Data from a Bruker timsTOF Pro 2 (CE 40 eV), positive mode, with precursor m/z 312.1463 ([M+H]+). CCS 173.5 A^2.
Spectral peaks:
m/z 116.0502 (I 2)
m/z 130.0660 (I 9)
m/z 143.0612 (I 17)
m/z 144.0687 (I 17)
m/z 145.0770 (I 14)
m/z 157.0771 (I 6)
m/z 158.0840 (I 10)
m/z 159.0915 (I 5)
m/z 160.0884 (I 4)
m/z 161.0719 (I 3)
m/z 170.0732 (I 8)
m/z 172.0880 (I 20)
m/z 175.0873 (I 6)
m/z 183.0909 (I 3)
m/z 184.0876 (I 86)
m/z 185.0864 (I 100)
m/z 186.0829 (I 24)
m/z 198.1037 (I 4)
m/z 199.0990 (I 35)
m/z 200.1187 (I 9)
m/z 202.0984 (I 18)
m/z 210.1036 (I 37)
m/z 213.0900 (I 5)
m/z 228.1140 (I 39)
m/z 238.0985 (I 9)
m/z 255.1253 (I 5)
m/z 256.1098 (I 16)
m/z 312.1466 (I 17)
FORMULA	C16H17N5O2
SMILES	Cc1noc(C2CC(O)CN2c2ncnc3c(C)cccc23)n1
